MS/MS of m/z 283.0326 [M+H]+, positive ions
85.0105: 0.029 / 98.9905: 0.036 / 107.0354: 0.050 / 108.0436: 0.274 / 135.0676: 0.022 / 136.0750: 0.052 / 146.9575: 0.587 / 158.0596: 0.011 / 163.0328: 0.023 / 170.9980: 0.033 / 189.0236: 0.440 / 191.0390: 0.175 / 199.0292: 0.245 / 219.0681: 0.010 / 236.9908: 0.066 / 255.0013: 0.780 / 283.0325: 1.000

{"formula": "C10H10N4O2S2", "fragments": "255.0013 C8H7N4O2S2+, 199.0292 C6H7N4O2S+, 146.9575 C4H3O2S2+", "neutral_losses": "C2H4 (ethylene) to 255.0013", "groups": "nitrile, sulfonamide, thiophene, pyrazole", "smiles": "CCn1ncc(C#N)c1NS(=O)(=O)c1cccs1", "instrument": "Bruker timsTOF Pro 2", "collision_energy": "20 eV"}
